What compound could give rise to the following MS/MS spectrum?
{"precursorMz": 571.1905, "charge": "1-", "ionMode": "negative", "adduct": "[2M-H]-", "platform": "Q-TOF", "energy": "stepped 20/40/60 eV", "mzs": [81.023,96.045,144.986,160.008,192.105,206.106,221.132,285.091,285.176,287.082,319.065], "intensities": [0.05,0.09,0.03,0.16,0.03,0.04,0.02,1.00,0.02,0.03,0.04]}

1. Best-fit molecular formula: C12H18N2O4S
2. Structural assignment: CNS(=O)(=O)c1ccc(C(=O)NCC2(C)CCC2)o1
